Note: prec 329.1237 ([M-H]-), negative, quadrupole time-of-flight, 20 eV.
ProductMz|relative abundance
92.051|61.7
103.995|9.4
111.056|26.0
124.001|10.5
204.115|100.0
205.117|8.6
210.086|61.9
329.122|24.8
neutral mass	330.1304
precursor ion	C14H16F3N4O2-
fragments	210.086 C7H11F3N3O-, 204.115 C11H14N3O-, 124.001 C3HF3NO-, 111.056 C5H7N2O-, 92.051 C6H6N-
formula	C14H17F3N4O2
rdbe	7
groups	amide, urea, pyridine, piperazine, trifluoromethyl
smiles	O=C(Cc1ccccn1)N1CCN(C(=O)NCC(F)(F)F)CC1
name	4-[2-(pyridin-2-yl)acetyl]-N-(2,2,2-trifluoroethyl)piperazine-1-carboxamide
